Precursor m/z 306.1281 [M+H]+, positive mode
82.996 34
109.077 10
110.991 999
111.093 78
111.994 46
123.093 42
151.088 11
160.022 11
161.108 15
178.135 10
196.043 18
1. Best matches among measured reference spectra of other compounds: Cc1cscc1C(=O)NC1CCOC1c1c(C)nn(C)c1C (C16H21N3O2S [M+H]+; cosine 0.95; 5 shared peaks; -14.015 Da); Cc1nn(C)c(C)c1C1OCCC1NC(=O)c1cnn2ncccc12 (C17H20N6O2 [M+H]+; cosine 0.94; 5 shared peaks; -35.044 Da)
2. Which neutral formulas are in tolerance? C10H22F2NO5P (+1.5 ppm), C15H19N3O2S (+3.4 ppm), C11H19N3O7 (-4.8 ppm), C16H20NO3P (+9.0 ppm), C12H15N7O3 (-9.2 ppm); 42 CHNOPSFCl formulas within 10 ppm
3. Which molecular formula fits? C15H19N3O2S
4. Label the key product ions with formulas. 123.093 C7H11N2+, 111.093 C6H11N2+, 110.991 C5H3OS+, 82.996 C4H3S+
5. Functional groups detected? amide, thiophene, pyrazole
6. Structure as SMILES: Cc1nn(C)c(C)c1C1OCCC1NC(=O)c1ccsc1
7. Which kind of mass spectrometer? Bruker timsTOF Pro 2
8. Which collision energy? 40 eV
9. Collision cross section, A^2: 172.2
